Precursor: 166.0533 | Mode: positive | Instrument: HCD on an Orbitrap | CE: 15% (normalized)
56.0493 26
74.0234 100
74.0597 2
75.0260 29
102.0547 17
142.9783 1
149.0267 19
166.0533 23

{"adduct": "[M+H]+", "neutral_mass": "165.0460", "candidate_formulas": "C5H11NO3S (+0.4 ppm)", "formula": "C5H11NO3S", "precursor_ion": "C5H12NO3S+", "fragments": "75.0260 C3H7S+; 74.0234 C2H4NO2+; 56.0493 C3H6N+", "class": "Organic acids and derivatives > Carboxylic acids and derivatives > Amino acids, peptides, and analogues", "groups": "carboxylic acid; primary amine", "smiles": "C[S+]([O-])CCC(N)C(=O)O"}
